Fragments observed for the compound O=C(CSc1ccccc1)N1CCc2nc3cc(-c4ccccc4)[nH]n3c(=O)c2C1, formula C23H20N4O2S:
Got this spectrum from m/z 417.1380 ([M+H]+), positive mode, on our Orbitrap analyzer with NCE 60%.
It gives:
abundant [30-100%]: 222.102 [C14H12N3+]; 238.098 [C14H12N3O+]; 250.098 [C15H12N3O+]. less abundant [5-30%]: 123.026 [C7H7S+]; 161.071; 165.066; 195.092; 265.109 [C15H13N4O+].
